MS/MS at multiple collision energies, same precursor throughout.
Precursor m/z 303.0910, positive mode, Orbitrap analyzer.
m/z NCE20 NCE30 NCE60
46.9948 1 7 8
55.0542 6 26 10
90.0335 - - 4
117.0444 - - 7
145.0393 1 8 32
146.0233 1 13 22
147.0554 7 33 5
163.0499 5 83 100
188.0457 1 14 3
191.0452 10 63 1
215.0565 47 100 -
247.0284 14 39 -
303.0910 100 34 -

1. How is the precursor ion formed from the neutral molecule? [M+H]+
2. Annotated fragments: 247.0284 C10H7N4O2S+; 215.0565 C10H7N4O2+; 55.0542 C4H7+
3. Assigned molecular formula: C14H14N4O2S
4. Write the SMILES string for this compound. CCCCSc1nc(=O)c2nc3ccccc3c(=O)n2[nH]1
